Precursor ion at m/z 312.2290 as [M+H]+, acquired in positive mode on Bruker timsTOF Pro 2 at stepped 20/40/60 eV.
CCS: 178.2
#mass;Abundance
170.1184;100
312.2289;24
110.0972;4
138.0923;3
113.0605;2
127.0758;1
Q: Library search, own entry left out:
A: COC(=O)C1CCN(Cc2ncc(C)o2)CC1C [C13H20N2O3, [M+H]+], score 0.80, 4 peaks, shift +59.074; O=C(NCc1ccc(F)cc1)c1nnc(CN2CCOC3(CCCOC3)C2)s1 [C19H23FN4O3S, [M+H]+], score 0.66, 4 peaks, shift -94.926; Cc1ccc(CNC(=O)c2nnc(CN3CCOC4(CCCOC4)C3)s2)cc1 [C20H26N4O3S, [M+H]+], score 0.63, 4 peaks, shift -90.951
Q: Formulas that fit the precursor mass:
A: C9H29N9OS (+0.5 ppm), C13H30FN3O4 (-1.0 ppm), C16H29N3O3 (+2.7 ppm), C14H26FN7 (-5.3 ppm), C16H32ClF2N (+8.3 ppm); 11 CHNOPSFCl formulas within 10 ppm
Q: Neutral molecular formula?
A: C16H29N3O3
Q: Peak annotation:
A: 170.1184 C9H16NO2+; 138.0923 C8H12NO+; 110.0972 C7H12N+
Q: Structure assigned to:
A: methyl 1-[1-(4-ethylpiperazin-1-yl)-1-oxopropan-2-yl]piperidine-4-carboxylate
Q: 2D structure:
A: CCN1CCN(C(=O)C(C)N2CCC(C(=O)OC)CC2)CC1
